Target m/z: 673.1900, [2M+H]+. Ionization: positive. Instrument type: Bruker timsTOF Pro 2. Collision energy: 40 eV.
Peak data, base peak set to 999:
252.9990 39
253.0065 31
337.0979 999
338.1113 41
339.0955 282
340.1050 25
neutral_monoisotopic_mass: 336.0911. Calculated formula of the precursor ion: C26H43Cl2N4O8S2+. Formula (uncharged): C13H21ClN2O4S. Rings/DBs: 4. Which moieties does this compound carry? amide; sulfonamide; furan; aryl chloride. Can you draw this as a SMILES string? CCC(CC)CN(CC)C(=O)c1cc(S(N)(=O)=O)c(Cl)o1. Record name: 5-chloro-N-ethyl-N-(2-ethylbutyl)-4-sulfamoylfuran-2-carboxamide.
